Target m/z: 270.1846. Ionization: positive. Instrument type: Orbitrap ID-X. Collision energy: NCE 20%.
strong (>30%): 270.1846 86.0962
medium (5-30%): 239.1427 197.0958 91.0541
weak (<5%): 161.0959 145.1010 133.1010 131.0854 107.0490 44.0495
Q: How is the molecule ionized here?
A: [M+H]+
Q: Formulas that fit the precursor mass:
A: C18H23NO (-2.4 ppm), C13H23F4N (+2.5 ppm), C11H20FN7 (+3.3 ppm), C10H25ClFN5 (-3.4 ppm); 5 CHNOPSFCl formulas within 5 ppm
Q: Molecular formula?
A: C18H23NO
Q: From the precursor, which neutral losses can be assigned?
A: CH5N (methylamine) to 239.1427
Q: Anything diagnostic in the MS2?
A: 91.0541 = benzyl/tropylium
Q: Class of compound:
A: Diphenylmethanes
Q: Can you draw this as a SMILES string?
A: CNCCCCOc1ccccc1Cc1ccccc1
Q: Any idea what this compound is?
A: Bifemelane
